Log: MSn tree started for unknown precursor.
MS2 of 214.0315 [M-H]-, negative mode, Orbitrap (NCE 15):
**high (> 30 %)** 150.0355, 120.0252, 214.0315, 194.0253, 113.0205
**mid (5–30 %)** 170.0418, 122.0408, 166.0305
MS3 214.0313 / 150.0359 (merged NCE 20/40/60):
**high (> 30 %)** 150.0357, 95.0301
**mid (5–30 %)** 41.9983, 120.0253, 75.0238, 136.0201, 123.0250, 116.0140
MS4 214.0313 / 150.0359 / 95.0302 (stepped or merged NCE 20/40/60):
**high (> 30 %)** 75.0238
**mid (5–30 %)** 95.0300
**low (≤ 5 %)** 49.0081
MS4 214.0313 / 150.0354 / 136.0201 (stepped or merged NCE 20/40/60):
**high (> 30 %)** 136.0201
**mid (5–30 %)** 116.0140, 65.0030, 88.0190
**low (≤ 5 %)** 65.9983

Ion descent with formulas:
C9H6F2NO3-, minus CHFO2 gives C8H5FNO-, minus C2HNO gives C6H4F-
C9H6F2NO3-, minus CHFO2 gives C8H5FNO-, minus CH2 gives C7H3FNO-
formula	C9H7F2NO3
smiles	O=C(O)CNC(=O)c1ccc(F)cc1F
